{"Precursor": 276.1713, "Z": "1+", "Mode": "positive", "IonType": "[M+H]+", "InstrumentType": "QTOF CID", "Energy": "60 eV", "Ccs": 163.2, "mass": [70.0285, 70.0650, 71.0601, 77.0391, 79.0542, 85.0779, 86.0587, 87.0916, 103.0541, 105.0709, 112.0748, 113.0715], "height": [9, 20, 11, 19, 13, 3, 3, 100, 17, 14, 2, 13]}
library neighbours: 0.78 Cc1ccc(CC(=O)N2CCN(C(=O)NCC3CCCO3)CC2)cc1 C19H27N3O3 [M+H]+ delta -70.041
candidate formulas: C8H21N9S (-0.1 ppm), C15H21N3O2 (+2.3 ppm), C10H21F4N3O (+7.1 ppm), C8H18FN9O (+8.0 ppm), C12H25N3O2S (-9.9 ppm); 9 CHNOPSFCl formulas within 10 ppm
formula: C15H21N3O2
fragments: 113.0715 C5H9N2O+, 105.0709 C8H9+, 103.0541 C8H7+, 87.0916 C4H11N2+, 79.0542 C6H7+, 77.0391 C6H5+, 71.0601 C3H7N2+, 70.0650 C4H8N+
diagnostic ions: 77.0391 = phenyl
smiles: N1(C(=O)NCCc2ccccc2)CCN(C(C)=O)CC1
name: 4-acetyl-N-(2-phenylethyl)piperazine-1-carboxamide
